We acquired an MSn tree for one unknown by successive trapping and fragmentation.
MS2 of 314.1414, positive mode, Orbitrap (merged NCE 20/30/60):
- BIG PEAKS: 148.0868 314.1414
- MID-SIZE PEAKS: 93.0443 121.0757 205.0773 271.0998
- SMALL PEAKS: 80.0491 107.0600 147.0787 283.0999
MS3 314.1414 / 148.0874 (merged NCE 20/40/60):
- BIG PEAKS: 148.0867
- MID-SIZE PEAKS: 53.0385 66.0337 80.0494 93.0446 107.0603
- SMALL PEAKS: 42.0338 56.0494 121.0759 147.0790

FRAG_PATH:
C16H17FN5O+, minus C8H7FN2O gives C8H10N3+
Question: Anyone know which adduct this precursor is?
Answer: [M+H]+
Question: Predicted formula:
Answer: C16H16FN5O
Question: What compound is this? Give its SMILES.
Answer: Cc1ccc(N2CC(N(C)c3nc4ccc(F)cc4o3)C2)nn1
Question: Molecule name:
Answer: 6-fluoro-N-methyl-N-[1-(6-methylpyridazin-3-yl)azetidin-3-yl]-1,3-benzoxazol-2-amine
